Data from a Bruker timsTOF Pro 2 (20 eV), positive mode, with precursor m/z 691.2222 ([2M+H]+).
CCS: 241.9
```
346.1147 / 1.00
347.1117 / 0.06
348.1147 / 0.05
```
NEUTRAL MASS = 345.1071
FORMULA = C13H17F2N5O2S
